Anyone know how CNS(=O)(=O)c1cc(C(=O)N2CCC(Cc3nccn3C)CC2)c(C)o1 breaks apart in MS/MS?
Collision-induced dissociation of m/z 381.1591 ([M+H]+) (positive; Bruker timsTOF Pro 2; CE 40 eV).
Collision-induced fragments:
96.0686   22
97.0287   32
163.1235   93
180.1499   59
202.0176   999
381.1595   138
